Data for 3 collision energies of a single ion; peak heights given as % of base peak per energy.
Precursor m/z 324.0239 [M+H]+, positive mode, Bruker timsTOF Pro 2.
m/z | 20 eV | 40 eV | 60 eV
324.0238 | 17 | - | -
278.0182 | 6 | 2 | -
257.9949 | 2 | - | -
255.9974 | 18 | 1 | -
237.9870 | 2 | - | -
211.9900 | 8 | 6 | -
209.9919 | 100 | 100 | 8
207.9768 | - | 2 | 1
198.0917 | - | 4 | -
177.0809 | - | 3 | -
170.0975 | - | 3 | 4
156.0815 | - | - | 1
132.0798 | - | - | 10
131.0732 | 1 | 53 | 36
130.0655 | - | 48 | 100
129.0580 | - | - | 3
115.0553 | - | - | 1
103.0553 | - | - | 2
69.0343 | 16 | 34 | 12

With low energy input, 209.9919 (C9H9BrN+) is the prominent product ion; with high energy input, 130.0655 (C9H8N+) is.
Q: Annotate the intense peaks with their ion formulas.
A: 255.9974 C10H11BrNO2+; 209.9919 C9H9BrN+; 131.0732 C9H9N+; 130.0655 C9H8N+; 69.0343 C4H5O+
Q: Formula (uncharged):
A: C14H14BrNO3
Q: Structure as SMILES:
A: O=C(O)C1CCN(C(=O)C2CC2)c2ccc(Br)cc21
Q: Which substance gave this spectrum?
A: 6-bromo-1-cyclopropanecarbonyl-1,2,3,4-tetrahydroquinoline-4-carboxylic acid
